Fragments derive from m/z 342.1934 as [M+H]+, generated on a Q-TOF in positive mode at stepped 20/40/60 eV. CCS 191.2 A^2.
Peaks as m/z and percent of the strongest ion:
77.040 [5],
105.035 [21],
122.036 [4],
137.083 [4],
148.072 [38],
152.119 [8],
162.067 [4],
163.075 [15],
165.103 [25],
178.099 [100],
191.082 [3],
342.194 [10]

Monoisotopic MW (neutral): 341.1852
Precursor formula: C18H24N5O2+
Annotate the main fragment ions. 148.072 C7H8N4+
Which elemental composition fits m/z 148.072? C7H8N4+
Proposed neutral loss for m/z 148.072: C11H16NO2
Which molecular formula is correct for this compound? C18H23N5O2
Unsaturation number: 10
Functional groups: amide, urea, benzene ring, pyrimidine
Structure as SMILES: CC(C)(C)c1ncc(NC(=O)NCCNC(=O)c2ccccc2)cn1
